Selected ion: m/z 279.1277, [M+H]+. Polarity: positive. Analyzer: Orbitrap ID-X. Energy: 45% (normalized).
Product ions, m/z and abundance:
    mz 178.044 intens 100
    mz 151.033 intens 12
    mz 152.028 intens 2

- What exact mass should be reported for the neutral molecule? 278.1201
- Provide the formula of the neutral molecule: C13H18N4OS
- Double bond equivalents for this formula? 7
- Compound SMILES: CC(Nc1ncnc2ccsc12)C(=O)NC(C)(C)C
